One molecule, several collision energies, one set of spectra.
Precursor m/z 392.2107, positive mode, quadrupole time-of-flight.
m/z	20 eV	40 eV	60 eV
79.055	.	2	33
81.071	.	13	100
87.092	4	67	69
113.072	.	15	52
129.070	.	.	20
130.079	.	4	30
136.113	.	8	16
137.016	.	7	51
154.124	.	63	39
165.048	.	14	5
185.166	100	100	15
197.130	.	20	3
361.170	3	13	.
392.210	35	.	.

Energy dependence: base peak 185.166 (C10H21N2O+) at low CE -> 81.071 (C6H9+) at high CE.
What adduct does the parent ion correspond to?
[M+H]+
Label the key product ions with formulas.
361.170 C20H26ClN2O2+; 197.130 C10H17N2O2+; 185.166 C10H21N2O+; 165.048 C10H10Cl+; 154.124 C9H16NO+; 137.016 C8H6Cl+; 136.113 C9H14N+; 130.079 C10H10+
Best-fit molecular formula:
C21H30ClN3O2
Proposed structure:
CN1CCN(C(=O)NCC2(c3ccc(Cl)cc3)CC2)CCC12CCOCC2
Exam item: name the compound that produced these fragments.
N-{[1-(4-chlorophenyl)cyclopropyl]methyl}-7-methyl-3-oxa-7,10-diazaspiro[5.6]dodecane-10-carboxamide
